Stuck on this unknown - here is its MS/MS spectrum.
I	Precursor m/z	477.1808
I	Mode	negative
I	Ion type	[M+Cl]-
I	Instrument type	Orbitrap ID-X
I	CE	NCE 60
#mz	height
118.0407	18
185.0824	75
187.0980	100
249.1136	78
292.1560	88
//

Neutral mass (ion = [M+Cl]-): 477.1808 - 34.9694 = 442.2114 Da.
Note: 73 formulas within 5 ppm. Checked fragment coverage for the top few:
C25H26N6O2 -0.7 ppm, 100%
C17H30N8O4S +0.7 ppm, 100%
C20H27ClN10 +1.2 ppm, 100%
C24H30N2O6 +2.3 ppm, 95%
In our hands C25H26N6O2 and C20H27ClN10 covered the product ions equally; we went with C25H26N6O2 (-0.7 ppm, RDBE 16).
Assigned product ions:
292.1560 C17H18N5-, loss of C8H8ClNO2
249.1136 C15H13N4-, loss of C10H13ClN2O2
187.0980 C10H11N4-, loss of C15H15ClN2O2
185.0824 C10H9N4-, loss of C15H17ClN2O2
118.0407 C6H4N3-, loss of C19H22ClN3O2
Substructures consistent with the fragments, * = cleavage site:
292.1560 *N1CCC2(C1)Nc1cccnc1N=C2NCc1ccccc1
187.0980 *C1=Nc2ncccc2NC12CCN(*)C2
185.0824 *C1=Nc2ncccc2NC12CCN(*)C2
The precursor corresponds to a C25H26N6O2 species with structure COc1ccc(NC(=O)N2CCC3(C2)Nc2cccnc2N=C3NCc2ccccc2)cc1.
So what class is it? Benzene and substituted derivatives
